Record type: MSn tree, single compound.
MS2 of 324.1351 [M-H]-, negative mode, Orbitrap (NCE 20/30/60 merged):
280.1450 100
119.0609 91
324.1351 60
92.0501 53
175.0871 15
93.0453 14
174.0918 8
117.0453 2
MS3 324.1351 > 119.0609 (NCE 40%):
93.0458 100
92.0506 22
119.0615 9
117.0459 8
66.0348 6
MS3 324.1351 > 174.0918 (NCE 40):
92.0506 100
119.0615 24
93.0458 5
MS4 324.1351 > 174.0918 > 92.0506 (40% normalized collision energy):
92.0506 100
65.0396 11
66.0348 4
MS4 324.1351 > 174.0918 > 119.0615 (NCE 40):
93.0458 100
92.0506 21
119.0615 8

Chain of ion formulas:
C18H18N3O3- -(C11H11NO3)-> C7H7N2-
C18H18N3O3- -(C7H6N2O2)-> C11H12NO- -(C5H6O)-> C6H6N-
FORMULA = C18H19N3O3
SMILES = O=C(O)c1cccc(N2CCCC(C(=O)Nc3ccccc3)C2)n1
